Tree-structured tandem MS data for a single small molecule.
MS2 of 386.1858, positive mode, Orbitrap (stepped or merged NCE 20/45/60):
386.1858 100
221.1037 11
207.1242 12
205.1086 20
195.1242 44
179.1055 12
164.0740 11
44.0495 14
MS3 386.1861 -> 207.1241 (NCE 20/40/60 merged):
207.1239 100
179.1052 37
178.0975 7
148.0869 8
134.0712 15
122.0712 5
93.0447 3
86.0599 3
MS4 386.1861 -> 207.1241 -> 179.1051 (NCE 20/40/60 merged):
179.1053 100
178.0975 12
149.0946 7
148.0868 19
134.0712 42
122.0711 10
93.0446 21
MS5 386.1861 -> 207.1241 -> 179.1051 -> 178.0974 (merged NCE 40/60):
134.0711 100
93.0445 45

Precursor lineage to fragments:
C16H28N5O4S+ -(C6H13NO3S)-> C10H15N4O+ -(CH2N)-> C9H13N3O+ -(H)-> C9H12N3O+
Give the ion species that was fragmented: [M+H]+
Determine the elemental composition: C16H27N5O4S
Proposed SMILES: CCCCS(=O)(=O)N(C)CC(=O)NCc1nccc(N2CCOCC2)n1
